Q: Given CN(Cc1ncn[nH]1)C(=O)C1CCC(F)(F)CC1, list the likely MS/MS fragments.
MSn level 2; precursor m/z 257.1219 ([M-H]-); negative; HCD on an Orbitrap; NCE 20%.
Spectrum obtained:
257.1209 999 C11H15F2N4O-
111.0670 201 C4H7N4-
156.0821 108
176.0884 55
